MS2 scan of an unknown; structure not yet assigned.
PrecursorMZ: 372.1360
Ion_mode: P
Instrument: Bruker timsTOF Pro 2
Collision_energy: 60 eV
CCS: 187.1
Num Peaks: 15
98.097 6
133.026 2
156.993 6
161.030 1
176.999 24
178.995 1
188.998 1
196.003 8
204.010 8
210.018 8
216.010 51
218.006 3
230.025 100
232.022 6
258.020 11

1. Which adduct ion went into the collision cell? [M+H]+
2. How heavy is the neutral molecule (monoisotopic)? 371.1279
3. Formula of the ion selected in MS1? C17H21F3N3OS+
4. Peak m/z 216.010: C9H5F3NS+
5. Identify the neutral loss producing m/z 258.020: C6H14N2
6. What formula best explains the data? C17H20F3N3OS
7. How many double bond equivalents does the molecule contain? 8
8. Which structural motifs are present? amide; primary amine; benzene ring; piperidine; thiazole; trifluoromethyl
9. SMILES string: FC(F)(F)c1ccc2sc(CCC(=O)N3CCC(N)CC3C)nc2c1
